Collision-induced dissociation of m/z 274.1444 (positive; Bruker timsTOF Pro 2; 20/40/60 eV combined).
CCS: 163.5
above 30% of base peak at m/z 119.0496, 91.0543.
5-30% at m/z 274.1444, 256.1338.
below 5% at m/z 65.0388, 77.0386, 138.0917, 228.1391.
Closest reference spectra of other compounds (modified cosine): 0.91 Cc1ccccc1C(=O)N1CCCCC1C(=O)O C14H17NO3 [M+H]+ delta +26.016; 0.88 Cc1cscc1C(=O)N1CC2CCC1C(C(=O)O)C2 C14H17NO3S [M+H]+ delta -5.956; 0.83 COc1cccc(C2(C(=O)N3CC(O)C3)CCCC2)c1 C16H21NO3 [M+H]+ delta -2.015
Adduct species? [M+H]+
Formula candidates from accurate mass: C11H22F3NOS (-1.1 ppm), C16H19NO3 (+2.3 ppm), C14H16FN5 (-6.8 ppm), C11H19F4NO2 (+7.1 ppm), C9H16FN7O2 (+8.0 ppm); 13 CHNOPSFCl formulas within 10 ppm
Molecular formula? C16H19NO3
What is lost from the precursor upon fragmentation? H2O (water) to 256.1338
Any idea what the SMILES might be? Cc1ccccc1C(=O)N1CCC2(CC1)CC2C(=O)O
